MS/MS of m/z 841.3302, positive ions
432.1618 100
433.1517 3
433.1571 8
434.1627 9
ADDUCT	[2M+Na]+
FORMULA	C24H27NO3S
INSTRUMENT	Bruker timsTOF Pro 2
COLLISION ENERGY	40 eV
CCS	281.7
